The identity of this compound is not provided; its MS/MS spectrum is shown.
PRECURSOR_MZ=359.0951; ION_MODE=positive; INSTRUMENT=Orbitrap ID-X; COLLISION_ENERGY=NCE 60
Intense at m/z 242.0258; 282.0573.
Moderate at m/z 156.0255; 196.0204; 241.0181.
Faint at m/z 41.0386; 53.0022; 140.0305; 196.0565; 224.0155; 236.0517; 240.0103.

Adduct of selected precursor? [M+H]+
Assigned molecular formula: C17H12F2N4O3
Molecular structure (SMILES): CC1COc2c(F)c(F)cc3c(=O)c(C(=O)Nc4ncccn4)cn1c23
